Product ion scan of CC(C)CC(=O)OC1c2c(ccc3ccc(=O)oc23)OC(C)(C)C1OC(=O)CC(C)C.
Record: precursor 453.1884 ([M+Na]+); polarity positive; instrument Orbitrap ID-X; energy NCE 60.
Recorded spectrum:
m_z:57.070; relInt:49; label:C4H9+
m_z:85.065; relInt:8; label:C5H9O+
m_z:171.081; relInt:10; label:C12H11O+
m_z:175.039; relInt:100; label:C10H7O3+
m_z:217.086; relInt:15; label:C13H13O3+
m_z:227.070; relInt:45; label:C14H11O3+
m_z:245.081; relInt:54; label:C14H13O4+
